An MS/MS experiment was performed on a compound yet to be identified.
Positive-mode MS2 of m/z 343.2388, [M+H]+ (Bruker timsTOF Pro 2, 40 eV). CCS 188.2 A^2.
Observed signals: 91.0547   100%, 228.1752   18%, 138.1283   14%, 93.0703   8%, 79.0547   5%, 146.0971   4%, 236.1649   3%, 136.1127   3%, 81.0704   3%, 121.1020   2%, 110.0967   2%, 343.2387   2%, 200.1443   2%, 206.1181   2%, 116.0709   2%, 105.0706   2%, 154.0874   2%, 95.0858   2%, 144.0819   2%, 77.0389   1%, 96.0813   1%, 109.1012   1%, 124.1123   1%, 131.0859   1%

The [M+H]+ assignment implies a neutral mass of 343.2388 - 1.0073 = 342.2315 Da.
My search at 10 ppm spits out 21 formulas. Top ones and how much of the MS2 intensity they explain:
C14H30N8S +0.3 ppm, 87%
C21H30N2O2 +2.3 ppm, 100%
C14H27FN8O +6.8 ppm, 96%
With C21H30N2O2, the peak at m/z 154.0874 becomes C8H12NO2+; with C14H27FN8O it stays unassigned.
Selected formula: C21H30N2O2 (error +2.3 ppm, RDBE 8).
Fragment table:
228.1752 C16H22N+, loss of C5H9NO2
138.1283 C9H16N+, loss of C12H15NO2
93.0703 C7H9+, loss of C14H22N2O2
91.0547 C7H7+, loss of C14H24N2O2; benzyl/tropylium
79.0547 C6H7+, loss of C15H24N2O2
Portions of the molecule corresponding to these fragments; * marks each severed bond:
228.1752 *C1CC2(CCC2)CN(Cc2ccccc2)C1C
138.1283 *C1CC2(CCC2)CN(*)C1C
93.0703 *Cc1ccccc1
91.0547 *Cc1ccccc1
Best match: rac-N-[(7R,8S)-6-benzyl-7-methyl-6-azaspiro[3.5]nonan-8-yl]-2-(oxetan-3-yl)acetamide (C21H30N2O2), SMILES CC1C(NC(=O)CC2COC2)CC2(CCC2)CN1Cc1ccccc1
